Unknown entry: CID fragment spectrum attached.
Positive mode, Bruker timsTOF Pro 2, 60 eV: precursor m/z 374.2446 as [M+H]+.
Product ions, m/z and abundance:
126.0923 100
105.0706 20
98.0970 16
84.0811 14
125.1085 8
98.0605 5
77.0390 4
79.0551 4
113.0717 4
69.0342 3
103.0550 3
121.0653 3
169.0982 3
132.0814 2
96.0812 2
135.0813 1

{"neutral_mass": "373.2365", "precursor_ion": "C21H32N3O3+", "fragments": "126.0923 C7H12NO+; 105.0706 C8H9+; 98.0970 C6H12N+", "diagnostic_ions": "84.0811 = tetrahydropyridinium (piperidine type); 77.0390 = phenyl", "formula": "C21H31N3O3", "rdbe": "8", "groups": "lactam; urea; benzene ring; piperidine", "smiles": "Cc1cccc(C)c1OC1CCN(C(=O)NC(C)CN2CCCC2=O)CC1"}
